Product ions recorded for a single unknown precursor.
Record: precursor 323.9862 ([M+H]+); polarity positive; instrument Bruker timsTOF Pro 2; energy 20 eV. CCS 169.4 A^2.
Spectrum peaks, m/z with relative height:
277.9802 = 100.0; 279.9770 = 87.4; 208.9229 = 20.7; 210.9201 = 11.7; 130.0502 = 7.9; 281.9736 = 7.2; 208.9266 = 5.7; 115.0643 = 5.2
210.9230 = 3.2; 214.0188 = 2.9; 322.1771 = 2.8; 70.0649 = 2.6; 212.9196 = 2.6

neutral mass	322.9786
precursor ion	C11H12Cl2NO4S+
fragments	277.9802 C10H10Cl2NO2S+; 208.9229 C6H3Cl2O2S+; 115.0643 C5H9NO2+
neutral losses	CH2O2 (formic acid (or H2O + CO)) to 277.9802
formula	C11H11Cl2NO4S
rdbe	6
groups	carboxylic acid; sulfonamide; benzene ring; aryl chloride
smiles	C=CCN(CC(=O)O)S(=O)(=O)c1cccc(Cl)c1Cl
